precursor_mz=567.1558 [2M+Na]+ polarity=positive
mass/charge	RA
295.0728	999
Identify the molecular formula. C11H16N2O4S
Precursor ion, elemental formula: C22H32N4NaO8S2+
Which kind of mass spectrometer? Bruker timsTOF Pro 2
Energy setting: 20 eV
Collision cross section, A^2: 222.2
